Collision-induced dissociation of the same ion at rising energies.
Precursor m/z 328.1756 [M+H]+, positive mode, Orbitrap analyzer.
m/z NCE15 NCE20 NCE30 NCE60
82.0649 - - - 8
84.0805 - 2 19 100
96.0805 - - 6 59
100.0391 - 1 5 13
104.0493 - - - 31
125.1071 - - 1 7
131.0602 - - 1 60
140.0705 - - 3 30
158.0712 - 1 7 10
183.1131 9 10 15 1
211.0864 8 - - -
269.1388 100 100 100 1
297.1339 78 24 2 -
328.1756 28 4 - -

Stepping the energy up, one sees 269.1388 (C15H17N4O+) lose its lead to 84.0805 (C5H10N+).
Question: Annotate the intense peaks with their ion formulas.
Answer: 297.1339 C16H17N4O2+; 269.1388 C15H17N4O+; 183.1131 C9H15N2O2+; 140.0705 C7H10NO2+; 131.0602 C8H7N2+; 104.0493 C7H6N+; 96.0805 C6H10N+; 84.0805 C5H10N+
Question: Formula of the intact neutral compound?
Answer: C17H21N5O2
Question: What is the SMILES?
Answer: CNC(=O)C1CCCCN1C(=O)Cn1cnc(-c2ccccc2)n1
